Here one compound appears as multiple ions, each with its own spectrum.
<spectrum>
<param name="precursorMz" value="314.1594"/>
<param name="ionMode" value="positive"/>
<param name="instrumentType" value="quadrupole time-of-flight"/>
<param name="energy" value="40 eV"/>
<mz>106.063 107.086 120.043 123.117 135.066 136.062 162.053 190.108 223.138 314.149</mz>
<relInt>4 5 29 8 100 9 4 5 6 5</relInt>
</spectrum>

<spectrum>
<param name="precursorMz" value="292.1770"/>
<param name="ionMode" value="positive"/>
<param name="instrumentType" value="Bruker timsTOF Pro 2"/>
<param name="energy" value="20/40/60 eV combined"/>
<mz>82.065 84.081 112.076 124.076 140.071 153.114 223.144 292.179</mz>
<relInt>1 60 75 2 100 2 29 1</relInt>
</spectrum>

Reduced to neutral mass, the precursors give 291.1702 from 314.1594 as [M+Na]+, 291.1697 from 292.1770 as [M+H]+.
1. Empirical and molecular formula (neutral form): C14H21N5O2
2. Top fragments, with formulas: from the [M+H]+ precursor, 223.144 C12H19N2O2+; 140.071 C7H10NO2+; 112.076 C6H10NO+; 84.081 C5H10N+
3. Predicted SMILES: C1CCCC(=O)N1CC(=O)N1CCCC1Cn1ccnn1
